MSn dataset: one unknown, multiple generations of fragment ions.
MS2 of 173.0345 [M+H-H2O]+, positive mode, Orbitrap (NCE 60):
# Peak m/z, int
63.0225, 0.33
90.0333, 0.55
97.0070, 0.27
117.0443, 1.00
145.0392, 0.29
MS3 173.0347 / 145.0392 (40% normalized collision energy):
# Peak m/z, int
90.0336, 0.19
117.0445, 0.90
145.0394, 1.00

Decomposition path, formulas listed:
C9H5N2O2+, minus CO gives C8H5N2O+
Formula	C9H6N2O3
Name	4-HYDROXY-1,6-NAPHTHYRIDINE-3-CARBOXYLIC ACID
Smiles	O=C(O)c1c[nH]c2ccncc2c1=O
